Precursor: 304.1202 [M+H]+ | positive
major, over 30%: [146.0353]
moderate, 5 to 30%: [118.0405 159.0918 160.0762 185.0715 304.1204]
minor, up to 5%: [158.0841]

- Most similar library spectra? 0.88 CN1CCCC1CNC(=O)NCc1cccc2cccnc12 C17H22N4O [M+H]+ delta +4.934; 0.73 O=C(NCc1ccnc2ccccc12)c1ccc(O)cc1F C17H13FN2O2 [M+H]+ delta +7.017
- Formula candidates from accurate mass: C9H15ClFN9 (+2.1 ppm), C17H13N5O (+3.0 ppm), C13H18FNO6 (+3.7 ppm), C12H19FN3O3P (-6.2 ppm), C14H23ClNO2P (-8.5 ppm); 35 CHNOPSFCl formulas within 10 ppm
- Candidate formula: C17H13N5O
- What's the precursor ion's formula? C17H14N5O+
- Note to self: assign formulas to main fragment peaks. 185.0715 C11H9N2O+, 159.0918 C10H11N2+, 146.0353 C7H4N3O+
- Enter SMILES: Cc1ccc(NC(=O)c2cnn3cccnc23)c2cccnc12
- MS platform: Bruker timsTOF Pro 2
- Which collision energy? 40 eV
- CCS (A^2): 171.9
